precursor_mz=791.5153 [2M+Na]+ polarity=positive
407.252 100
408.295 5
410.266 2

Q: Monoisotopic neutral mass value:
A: 384.2638
Q: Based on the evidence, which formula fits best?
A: C21H32N6O
Q: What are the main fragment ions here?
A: 407.252 C21H32N6NaO+
Q: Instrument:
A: Bruker timsTOF Pro 2
Q: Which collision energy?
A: 40 eV
Q: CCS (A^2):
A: 287.5
